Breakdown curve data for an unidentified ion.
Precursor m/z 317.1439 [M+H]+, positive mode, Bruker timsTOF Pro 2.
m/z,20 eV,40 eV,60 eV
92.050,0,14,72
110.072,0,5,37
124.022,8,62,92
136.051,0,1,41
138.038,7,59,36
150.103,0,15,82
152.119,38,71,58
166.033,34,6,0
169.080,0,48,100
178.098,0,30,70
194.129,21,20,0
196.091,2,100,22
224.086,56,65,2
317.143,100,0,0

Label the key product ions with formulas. 224.086 C10H14N3OS+, 196.091 C9H14N3S+, 194.129 C10H16N3O+, 178.098 C9H12N3O+, 166.033 C8H8NOS+, 152.119 C8H14N3+, 150.103 C8H12N3+, 138.038 C7H8NS+
Elemental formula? C16H20N4OS
What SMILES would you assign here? Cn1nc2c(c1NC(=O)CSCc1ccccn1)CCCC2
